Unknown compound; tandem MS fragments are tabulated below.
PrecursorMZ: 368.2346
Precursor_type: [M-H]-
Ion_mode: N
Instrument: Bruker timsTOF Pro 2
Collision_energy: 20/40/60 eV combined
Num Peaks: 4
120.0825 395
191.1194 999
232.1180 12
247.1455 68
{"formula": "C22H31N3O2", "smiles": "Cc1ccc(C)c(NC(=O)CN(C)C(=O)NC23CC4CC(CC(C4)C2)C3)c1"}
